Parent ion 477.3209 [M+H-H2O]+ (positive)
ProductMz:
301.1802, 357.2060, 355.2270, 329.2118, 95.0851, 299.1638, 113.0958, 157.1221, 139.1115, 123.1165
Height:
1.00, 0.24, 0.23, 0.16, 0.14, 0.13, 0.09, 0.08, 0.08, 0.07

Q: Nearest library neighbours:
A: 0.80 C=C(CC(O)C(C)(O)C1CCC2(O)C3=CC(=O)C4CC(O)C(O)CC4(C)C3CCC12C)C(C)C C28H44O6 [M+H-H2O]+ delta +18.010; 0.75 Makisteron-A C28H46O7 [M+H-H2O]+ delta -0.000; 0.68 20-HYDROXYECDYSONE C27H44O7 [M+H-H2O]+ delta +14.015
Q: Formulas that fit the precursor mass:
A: C28H46O7 (-0.3 ppm), C29H47FO3S (+2.4 ppm), C20H44FN8O3P (-3.3 ppm), C26H45F3O5 (+4.6 ppm); 43 CHNOPSFCl formulas within 5 ppm
Q: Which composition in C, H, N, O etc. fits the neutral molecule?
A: C28H46O7
Q: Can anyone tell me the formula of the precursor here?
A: C28H45O6+
Q: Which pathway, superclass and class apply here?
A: Terpenoids; Steroids; Ecdysteroids
Q: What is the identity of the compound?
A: Panuosterone
Q: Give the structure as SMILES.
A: OC(CC(C)(O)C(C)C)C(C)(O)C1CCC2(O)C3=CC(=O)C4CC(O)C(O)CC4(C)C3CCC12C
Q: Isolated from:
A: Tapinella panuoides
Q: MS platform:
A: Orbitrap ID-X
Q: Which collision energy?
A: NCE 30%
